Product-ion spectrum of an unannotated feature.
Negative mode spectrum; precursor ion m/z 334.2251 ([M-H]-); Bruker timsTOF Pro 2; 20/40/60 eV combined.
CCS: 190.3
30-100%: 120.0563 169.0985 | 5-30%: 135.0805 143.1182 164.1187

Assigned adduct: [M-H]-. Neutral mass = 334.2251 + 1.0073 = 335.2324 Da.
Filtering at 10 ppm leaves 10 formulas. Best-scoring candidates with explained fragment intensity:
C17H29N5O2 +0.7 ppm, 100%
C14H30FN5O3 -2.7 ppm, 60%
C12H30ClN9 +3.3 ppm, 60%
On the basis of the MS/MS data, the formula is C17H29N5O2 (+0.7 ppm; 6 rings and double bonds).
Major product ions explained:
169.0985 C8H13N2O2-, loss of C9H15N3
164.1187 C9H14N3-, loss of C8H14N2O2
143.1182 C7H15N2O-, loss of C10H13N3O
120.0563 C6H6N3-, loss of C11H22N2O2
Fragment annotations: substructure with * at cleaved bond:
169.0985 *C(=O)NC(C)C(=O)NC(C)CC
164.1187 *Nc1ccc(N(CC)CC)nc1
143.1182 *NC(C)C(=O)NC(C)CC
The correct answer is N-(butan-2-yl)-2-({[6-(diethylamino)pyridin-3-yl]carbamoyl}amino)propanamide, C17H29N5O2, SMILES CCC(C)NC(=O)C(C)NC(=O)Nc1ccc(N(CC)CC)nc1.
